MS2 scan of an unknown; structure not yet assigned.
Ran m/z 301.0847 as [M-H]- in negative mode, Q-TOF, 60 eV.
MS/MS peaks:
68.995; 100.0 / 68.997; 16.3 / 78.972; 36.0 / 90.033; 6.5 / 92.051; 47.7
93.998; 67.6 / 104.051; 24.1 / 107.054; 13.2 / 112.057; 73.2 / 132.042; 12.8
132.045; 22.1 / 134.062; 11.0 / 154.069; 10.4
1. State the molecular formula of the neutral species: C10H17F3N2O3S
2. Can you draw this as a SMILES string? CS(=O)(=O)NCCC(=O)N1CCCC(C(F)(F)F)C1
